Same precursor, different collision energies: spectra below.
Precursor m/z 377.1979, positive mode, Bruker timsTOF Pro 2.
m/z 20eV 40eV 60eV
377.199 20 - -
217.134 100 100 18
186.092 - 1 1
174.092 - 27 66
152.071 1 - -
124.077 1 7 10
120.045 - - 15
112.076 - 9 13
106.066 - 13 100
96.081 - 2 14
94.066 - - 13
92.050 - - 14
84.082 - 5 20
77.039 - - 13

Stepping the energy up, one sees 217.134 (C13H17N2O+) lose its lead to 106.066 (C7H8N+).
Adduct: [M+H]+
Fragments: 217.134 C13H17N2O+; 174.092 C11H12NO+; 120.045 C7H6NO+; 112.076 C6H10NO+; 106.066 C7H8N+; 96.081 C6H10N+; 94.066 C6H8N+; 92.050 C6H6N+
Formula: C22H24N4O2
Smiles: Cc1ccc(-c2noc(CN3CCCC(C(=O)Nc4ccccc4)C3)n2)cc1
Name: 1-{[3-(4-methylphenyl)-1,2,4-oxadiazol-5-yl]methyl}-N-phenylpiperidine-3-carboxamide
